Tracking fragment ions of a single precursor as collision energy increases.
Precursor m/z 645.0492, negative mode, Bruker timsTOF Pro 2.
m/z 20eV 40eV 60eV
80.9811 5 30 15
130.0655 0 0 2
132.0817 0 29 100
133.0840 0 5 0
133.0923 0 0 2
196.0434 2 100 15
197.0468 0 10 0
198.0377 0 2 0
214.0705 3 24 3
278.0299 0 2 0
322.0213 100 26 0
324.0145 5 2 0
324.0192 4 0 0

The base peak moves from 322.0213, C14H12NO4S2-, at the lowest energy to 132.0817, C9H10N-, at the highest.
How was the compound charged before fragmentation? [2M-H]-. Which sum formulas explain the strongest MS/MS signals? 322.0213 C14H12NO4S2-, 196.0434 C9H10NO2S-, 132.0817 C9H10N-, 80.9811 C4HS-. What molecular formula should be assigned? C14H13NO4S2. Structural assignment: CC1CN(S(=O)(=O)c2cc(C(=O)O)cs2)c2ccccc21.
